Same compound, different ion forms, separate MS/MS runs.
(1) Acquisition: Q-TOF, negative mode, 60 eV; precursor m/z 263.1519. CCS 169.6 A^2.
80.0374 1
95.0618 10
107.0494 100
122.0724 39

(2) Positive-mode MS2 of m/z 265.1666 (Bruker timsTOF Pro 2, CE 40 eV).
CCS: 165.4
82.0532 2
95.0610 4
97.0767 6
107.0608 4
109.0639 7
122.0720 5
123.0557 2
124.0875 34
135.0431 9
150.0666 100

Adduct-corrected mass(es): 264.1592 from 263.1519 as [M-H]-; 264.1593 from 265.1666 as [M+H]+.
{"formula": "C13H20N4O2", "fragments": "from the [M+H]+ precursor, 150.0666 C7H8N3O+, 124.0875 C6H10N3+, 122.0720 C6H8N3+, 109.0639 C7H9O+, 97.0767 C5H9N2+", "name": "3-(2,2-dimethyloxolan-3-yl)-1-(2-ethylpyrimidin-5-yl)urea", "smiles": "CC1(C)OCCC1NC(=O)Nc1cnc(CC)nc1"}
